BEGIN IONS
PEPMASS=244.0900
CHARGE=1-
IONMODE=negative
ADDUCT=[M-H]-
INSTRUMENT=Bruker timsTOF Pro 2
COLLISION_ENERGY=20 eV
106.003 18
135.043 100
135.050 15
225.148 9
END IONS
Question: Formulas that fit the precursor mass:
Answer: C13H12FN3O (+3.4 ppm), C13H15N3S (-5.7 ppm), C8H18F2NO3P (-8.0 ppm), C9H18ClF2NO2 (-8.7 ppm); 13 CHNOPSFCl formulas within 10 ppm
Question: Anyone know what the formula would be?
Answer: C13H12FN3O
Question: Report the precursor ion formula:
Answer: C13H11FN3O-
Question: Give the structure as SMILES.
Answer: CCc1nc(C#N)c(NCc2ccc(F)cc2)o1
Question: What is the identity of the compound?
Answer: 2-ethyl-5-{[(4-fluorophenyl)methyl]amino}-1,3-oxazole-4-carbonitrile
